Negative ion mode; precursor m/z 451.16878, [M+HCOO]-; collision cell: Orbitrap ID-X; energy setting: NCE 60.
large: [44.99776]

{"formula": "C21H24F2N2O4", "smiles": "O(CCO)C1CCN(C(=O)NCc2ccc(Oc3ccccc3F)c(F)c2)CC1"}
